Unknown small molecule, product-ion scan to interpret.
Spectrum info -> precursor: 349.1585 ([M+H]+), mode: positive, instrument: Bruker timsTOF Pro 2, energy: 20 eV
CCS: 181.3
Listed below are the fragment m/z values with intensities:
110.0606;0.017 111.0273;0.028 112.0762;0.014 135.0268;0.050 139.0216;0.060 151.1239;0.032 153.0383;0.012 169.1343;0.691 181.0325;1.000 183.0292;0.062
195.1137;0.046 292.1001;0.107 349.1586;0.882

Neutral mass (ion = [M+H]+): 349.1585 - 1.0073 = 348.1512 Da.
Accurate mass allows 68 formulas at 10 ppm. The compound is C18H24N2O3S (+1.3 ppm, 8 rings plus double bonds).
Breaking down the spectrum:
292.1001 C15H18NO3S+, loss of C3H7N
195.1137 C10H15N2O2+, loss of C8H10OS
181.0325 C9H9O2S+, loss of C9H16N2O
169.1343 C9H17N2O+, loss of C9H8O2S
151.1239 C9H15N2+, loss of C9H10O3S
139.0216 C7H7OS+, loss of C11H18N2O2
135.0268 C8H7S+, loss of C10H18N2O3
Bond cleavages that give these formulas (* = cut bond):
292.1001 *C(=O)C1CCCN(C(=O)CC2OCCc3ccsc32)C1
195.1137 *C(=O)N1CCCC(C(=O)NC2CC2)C1
181.0325 *C(=O)CC1OCCc2ccsc21
169.1343 *N1CCCC(C(=O)NC2CC2)C1
Identified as O=C(NC1CC1)C1CCCN(C(=O)CC2OCCc3ccsc32)C1 (molecular formula C18H24N2O3S).
